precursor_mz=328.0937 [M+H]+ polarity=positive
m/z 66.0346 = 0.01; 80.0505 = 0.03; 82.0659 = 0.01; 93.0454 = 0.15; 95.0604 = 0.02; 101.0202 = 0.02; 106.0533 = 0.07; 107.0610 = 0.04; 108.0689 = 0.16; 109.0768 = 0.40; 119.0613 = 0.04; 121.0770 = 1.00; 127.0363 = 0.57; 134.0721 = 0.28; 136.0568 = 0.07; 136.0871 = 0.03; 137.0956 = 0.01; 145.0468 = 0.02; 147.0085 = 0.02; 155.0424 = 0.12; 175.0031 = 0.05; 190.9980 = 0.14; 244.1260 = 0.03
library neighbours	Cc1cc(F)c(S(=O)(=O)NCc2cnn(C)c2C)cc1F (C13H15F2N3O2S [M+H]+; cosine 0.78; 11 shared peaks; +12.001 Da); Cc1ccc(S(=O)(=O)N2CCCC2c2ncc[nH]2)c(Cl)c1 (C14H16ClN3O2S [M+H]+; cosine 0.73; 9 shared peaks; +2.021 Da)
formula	C14H15F2N3O2S
fragments	190.9980 C7H5F2O2S+, 175.0031 C7H5F2OS+, 127.0363 C7H5F2+
smiles	Cc1nccnc1CCNS(=O)(=O)c1ccc(C(F)F)cc1
instrument	Bruker timsTOF Pro 2
collision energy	40 eV
